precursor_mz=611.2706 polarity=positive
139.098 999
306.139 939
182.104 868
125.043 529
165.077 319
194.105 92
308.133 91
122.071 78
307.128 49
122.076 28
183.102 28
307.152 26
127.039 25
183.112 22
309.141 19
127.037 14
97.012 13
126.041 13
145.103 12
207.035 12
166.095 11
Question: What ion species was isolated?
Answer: [2M+H]+
Question: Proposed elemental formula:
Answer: C14H19N5OS
Question: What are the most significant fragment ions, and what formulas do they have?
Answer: 306.139 C14H20N5OS+, 182.104 C7H12N5O+, 139.098 C6H11N4+
Question: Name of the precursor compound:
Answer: 3-[(5-ethylthiophen-2-yl)methyl]-1-({5H,6H,7H-pyrrolo[2,1-c][1,2,4]triazol-3-yl}methyl)urea
Question: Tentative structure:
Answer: C1CCc2nnc(CNC(=O)NCc3ccc(CC)s3)n21
Question: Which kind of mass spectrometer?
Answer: Bruker timsTOF Pro 2
Question: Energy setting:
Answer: 40 eV
Question: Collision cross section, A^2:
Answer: 236.5
